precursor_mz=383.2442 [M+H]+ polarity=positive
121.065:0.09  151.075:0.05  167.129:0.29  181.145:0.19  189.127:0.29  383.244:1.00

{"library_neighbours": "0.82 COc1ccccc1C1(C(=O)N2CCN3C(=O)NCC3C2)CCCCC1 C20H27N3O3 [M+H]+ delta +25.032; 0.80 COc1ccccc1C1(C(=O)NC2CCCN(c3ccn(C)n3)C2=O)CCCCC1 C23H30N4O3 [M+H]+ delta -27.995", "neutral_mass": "382.2369", "formula": "C22H30N4O2", "fragments": "189.127 C13H17O+, 167.129 C8H15N4+, 121.065 C8H9O+", "smiles": "C1CCCCC1(C(=O)NCc1nnc2n1CCCCC2)c1ccccc1OC", "instrument": "Orbitrap ID-X", "collision_energy": "20% (normalized)"}
